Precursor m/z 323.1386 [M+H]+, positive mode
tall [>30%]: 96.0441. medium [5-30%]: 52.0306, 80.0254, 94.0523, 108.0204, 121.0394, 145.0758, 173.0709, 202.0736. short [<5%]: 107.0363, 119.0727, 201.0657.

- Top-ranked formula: C19H18N2O3
- The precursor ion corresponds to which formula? C19H19N2O3+
- Translate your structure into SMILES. Cc1ccc(C)c(OCc2ccc(C(=O)Nc3ccncc3)o2)c1
- Instrument: Orbitrap ID-X
- Collision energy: NCE 60
